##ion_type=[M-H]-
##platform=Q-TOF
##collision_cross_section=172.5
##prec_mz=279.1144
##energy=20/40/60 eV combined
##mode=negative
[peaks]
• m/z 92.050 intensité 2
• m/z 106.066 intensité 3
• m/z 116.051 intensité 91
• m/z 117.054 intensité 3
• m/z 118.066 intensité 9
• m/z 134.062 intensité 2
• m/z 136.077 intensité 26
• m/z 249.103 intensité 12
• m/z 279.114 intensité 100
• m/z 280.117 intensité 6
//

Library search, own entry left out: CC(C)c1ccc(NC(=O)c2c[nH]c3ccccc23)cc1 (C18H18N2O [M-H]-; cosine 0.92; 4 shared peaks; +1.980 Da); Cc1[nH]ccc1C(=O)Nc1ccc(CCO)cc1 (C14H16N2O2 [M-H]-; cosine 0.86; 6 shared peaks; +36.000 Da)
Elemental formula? C17H16N2O2
What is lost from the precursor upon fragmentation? CH2O (formaldehyde) to 249.103
Identify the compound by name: N-[4-(2-hydroxyethyl)phenyl]-1H-indole-3-carboxamide
Connectivity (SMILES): C(CO)c1ccc(NC(=O)c2c[nH]c3ccccc23)cc1
